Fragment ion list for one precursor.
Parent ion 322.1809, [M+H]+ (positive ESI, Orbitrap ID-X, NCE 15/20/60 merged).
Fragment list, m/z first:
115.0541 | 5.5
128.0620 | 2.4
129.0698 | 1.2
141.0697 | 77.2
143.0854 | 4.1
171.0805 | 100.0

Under [M+H]+, neutral M equals 322.1809 - 1.0073 = 321.1736 Da.
Mass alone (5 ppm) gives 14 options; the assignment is C21H23NO2, error +2.3 ppm, RDBE 11.
Taking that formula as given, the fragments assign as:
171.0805 C12H11O+, loss of C9H13NO
143.0854 C11H11+, loss of C10H13NO2
141.0697 C11H9+, loss of C10H15NO2
115.0541 C9H7+, loss of C12H17NO2
Substructures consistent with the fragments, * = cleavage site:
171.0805 *Cc1c(OC)ccc2ccccc12
143.0854 *Cc1c(*)ccc2ccccc12
141.0697 *Cc1c(*)ccc2ccccc12
Answer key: N-[(2-methoxynaphthalen-1-yl)methyl]-2-(4-methoxyphenyl)ethanamine (C21H23NO2); SMILES COc1ccc(CCNCc2c(OC)ccc3ccccc23)cc1
